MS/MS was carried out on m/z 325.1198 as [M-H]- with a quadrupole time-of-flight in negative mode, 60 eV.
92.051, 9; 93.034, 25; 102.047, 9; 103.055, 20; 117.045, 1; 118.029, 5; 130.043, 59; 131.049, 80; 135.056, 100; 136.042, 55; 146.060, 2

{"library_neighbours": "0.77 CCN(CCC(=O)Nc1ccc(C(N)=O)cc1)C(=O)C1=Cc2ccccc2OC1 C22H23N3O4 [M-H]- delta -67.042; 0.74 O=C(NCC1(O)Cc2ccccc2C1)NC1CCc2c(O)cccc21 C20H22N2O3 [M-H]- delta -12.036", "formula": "C18H18N2O4", "smiles": "NC(=O)c1cccc(OCC(=O)NC2CCc3c(O)cccc32)c1"}
